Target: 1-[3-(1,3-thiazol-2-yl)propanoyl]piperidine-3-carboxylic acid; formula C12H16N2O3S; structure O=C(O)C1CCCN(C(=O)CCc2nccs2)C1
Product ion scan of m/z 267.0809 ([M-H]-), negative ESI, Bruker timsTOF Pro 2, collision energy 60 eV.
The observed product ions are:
Peak m/z,I
73.000,36
74.007,23
82.030,9
82.034,5
83.050,5
83.992,86
84.990,4
94.030,13
94.034,6
96.999,5
108.047,5
110.007,38
111.003,2
121.040,30
128.071,100
155.029,8
223.040,4
